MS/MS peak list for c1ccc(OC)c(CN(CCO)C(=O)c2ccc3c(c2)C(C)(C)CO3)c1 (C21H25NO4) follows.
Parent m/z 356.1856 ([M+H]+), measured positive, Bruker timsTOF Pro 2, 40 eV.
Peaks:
above 30% of base peak at m/z 175.0759 [C11H11O2+] 91.0546 [C7H7+] 121.0651 [C8H9O+].
5-30% at m/z 93.0703 [C7H9+].
below 5% at m/z 133.0288 [C8H5O2+] 77.0387 [C6H5+].
Collision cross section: 186.2
